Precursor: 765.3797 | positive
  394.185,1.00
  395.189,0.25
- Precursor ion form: [2M+Na]+
- Formula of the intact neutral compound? C19H25N5O3
- Interpreted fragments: 394.185 C19H25N5NaO3+
- Double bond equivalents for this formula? 10
- Instrument: Bruker timsTOF Pro 2
- Collision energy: 40 eV
- Collision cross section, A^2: 264.1
